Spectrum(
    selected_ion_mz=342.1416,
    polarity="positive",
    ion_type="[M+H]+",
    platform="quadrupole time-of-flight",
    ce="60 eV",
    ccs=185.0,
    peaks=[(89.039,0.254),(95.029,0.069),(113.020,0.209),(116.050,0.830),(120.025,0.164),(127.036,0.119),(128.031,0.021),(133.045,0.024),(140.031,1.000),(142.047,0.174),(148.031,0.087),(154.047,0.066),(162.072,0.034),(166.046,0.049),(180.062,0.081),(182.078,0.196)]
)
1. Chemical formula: C19H17F2N3O
2. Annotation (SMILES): N#Cc1ccc(CC(=O)NC2CCN(c3ccc(F)cc3F)C2)cc1
